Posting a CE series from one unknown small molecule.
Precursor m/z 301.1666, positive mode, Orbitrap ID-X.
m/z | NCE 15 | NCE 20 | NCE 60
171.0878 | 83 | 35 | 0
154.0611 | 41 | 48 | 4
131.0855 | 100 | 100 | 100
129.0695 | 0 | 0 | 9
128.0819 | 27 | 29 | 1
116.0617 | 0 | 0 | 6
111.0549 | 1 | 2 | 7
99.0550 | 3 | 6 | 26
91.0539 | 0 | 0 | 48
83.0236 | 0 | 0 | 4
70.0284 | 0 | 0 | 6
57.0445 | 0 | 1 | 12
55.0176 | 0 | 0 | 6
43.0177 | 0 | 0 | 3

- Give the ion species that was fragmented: [M+H]+
- MS2 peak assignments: 171.0878 C6H11N4O2+, 154.0611 C6H8N3O2+, 131.0855 C10H11+, 128.0819 C5H10N3O+, 99.0550 C4H7N2O+, 91.0539 C7H7+, 57.0445 C2H5N2+
- Formula: C16H20N4O2
- Enter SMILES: Cc1noc(CCNC(=O)NC2CCCc3ccccc32)n1
